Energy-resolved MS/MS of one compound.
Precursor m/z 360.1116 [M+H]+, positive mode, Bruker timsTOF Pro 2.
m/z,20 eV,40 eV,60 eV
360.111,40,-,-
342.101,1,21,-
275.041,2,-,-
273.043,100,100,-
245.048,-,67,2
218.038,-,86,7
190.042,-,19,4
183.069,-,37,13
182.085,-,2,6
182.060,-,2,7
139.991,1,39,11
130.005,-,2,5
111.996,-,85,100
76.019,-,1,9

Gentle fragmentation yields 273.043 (C14H10ClN2O2+) as the main ion, while stronger fragmentation makes 111.996 (C5H3ClN+) the main ion.
Question: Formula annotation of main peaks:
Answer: 342.101 C18H17ClN3O2+, 273.043 C14H10ClN2O2+, 245.048 C13H10ClN2O+, 139.991 C6H3ClNO+, 111.996 C5H3ClN+
Question: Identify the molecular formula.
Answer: C18H18ClN3O3
Question: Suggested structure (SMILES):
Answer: c1cc(NC(=O)c2ccc(Cl)cn2)cc(C(=O)N2CCOCC2)c1C
Question: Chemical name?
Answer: 5-chloro-N-[4-methyl-3-(morpholine-4-carbonyl)phenyl]pyridine-2-carboxamide
